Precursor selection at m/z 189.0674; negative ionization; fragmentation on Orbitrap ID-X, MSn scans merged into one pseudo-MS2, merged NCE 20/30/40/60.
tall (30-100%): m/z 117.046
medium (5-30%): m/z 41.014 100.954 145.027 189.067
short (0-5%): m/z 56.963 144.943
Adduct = [M-H]-
Formula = C10H10N2O2
Precursor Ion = C10H9N2O2-
Name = 2-(1H-benzimidazol-1-yl)propanoic acid
Smiles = CC(C(=O)O)n1cnc2ccccc21
